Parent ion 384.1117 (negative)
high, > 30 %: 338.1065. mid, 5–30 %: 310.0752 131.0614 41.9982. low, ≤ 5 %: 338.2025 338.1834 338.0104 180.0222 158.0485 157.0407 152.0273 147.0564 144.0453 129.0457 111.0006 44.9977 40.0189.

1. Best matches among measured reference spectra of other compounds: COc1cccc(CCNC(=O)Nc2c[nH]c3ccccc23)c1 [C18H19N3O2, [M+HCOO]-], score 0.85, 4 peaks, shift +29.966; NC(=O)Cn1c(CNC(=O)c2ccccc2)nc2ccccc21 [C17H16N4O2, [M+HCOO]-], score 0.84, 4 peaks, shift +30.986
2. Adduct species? [M+HCOO]-
3. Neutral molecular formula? C19H18ClN3O
4. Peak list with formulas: 338.1065 C19H17ClN3O-; 310.0752 C17H13ClN3O-; 131.0614 C8H7N2-
5. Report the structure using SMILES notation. O=C(Cc1c[nH]c2ncccc12)NC1(c2ccc(Cl)cc2)CCC1
6. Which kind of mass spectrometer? Orbitrap ID-X, MSn scans merged into one pseudo-MS2
7. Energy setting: stepped or merged NCE 15/20/40/60
